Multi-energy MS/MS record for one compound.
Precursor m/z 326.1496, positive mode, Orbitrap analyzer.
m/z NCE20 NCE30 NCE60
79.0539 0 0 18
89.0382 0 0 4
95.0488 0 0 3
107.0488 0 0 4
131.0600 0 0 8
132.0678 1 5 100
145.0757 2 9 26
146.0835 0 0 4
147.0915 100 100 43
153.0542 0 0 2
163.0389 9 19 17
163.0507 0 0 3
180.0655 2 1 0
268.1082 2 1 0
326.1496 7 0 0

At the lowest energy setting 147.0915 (C9H11N2+) is the base peak; at the highest, 132.0678 (C8H8N2+) is.
Which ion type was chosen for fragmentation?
[M+H]+
Q: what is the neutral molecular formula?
C18H19N3O3
Structural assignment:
OC(=O)Cc1ccc(C(=O)NC(c2nccc(C)n2)C2CC2)cc1
